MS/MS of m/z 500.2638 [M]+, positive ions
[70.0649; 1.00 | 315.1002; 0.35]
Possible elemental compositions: C27H46ClO2PS (-0.2 ppm), C27H32N8O2 (-0.9 ppm), C24H33FN8O3 (-3.2 ppm), C25H40O10 (+4.4 ppm); 94 CHNOPSFCl formulas within 5 ppm
Proposed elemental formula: C27H32N8O2
Annotation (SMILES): C=CCn1c(=O)c2cnc(Nc3ccc(N4CCN(C)CC4)cc3)nc2n1-c1cccc(C(C)(C)O)n1
Instrument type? Orbitrap ID-X
CE: NCE 60
